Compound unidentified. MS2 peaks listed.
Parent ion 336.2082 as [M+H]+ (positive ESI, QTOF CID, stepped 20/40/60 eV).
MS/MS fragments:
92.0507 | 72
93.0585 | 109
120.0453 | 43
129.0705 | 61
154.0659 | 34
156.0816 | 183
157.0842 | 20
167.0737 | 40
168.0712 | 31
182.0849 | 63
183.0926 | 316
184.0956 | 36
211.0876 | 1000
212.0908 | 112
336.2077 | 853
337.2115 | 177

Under [M+H]+, neutral M equals 336.2082 - 1.0073 = 335.2009 Da.
Only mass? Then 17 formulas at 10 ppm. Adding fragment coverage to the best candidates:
C13H27ClFN7 +2.6 ppm, 47%
C21H25N3O +3.5 ppm, 76%
C11H23F2N9O +4.7 ppm, 58%
C14H22FN9 +8.1 ppm, 30%
Best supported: C21H25N3O, mass error +3.5 ppm, RDBE 11.
Product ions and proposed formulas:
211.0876 C13H11N2O+, loss of C8H15N
183.0926 C12H11N2+, loss of C9H15NO
156.0816 C11H10N+, loss of C10H16N2O
93.0585 C6H7N+, loss of C15H19N2O
92.0507 C6H6N+, loss of C15H20N2O
Substructures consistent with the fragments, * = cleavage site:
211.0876 *C(=O)c1cccc(NCc2ccccn2)c1
183.0926 *c1cccc(NCc2ccccn2)c1
93.0585 *Cc1ccccn1
92.0507 *Cc1ccccn1
Answer: C21H25N3O, O=C(c1cccc(NCc2ccccn2)c1)N1CCC2CCCCC21
